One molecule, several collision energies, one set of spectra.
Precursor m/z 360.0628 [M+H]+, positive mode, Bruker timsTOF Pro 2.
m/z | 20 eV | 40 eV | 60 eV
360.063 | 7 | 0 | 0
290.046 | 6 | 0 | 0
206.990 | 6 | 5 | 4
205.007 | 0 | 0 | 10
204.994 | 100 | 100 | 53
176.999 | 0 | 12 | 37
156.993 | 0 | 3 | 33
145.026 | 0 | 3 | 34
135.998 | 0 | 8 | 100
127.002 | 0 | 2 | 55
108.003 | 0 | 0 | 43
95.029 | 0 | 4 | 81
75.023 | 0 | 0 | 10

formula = C14H12F3N3O3S
smiles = C(F)(F)(F)Sc1ccc(C(=O)N2CCOCC2c2ncon2)cc1
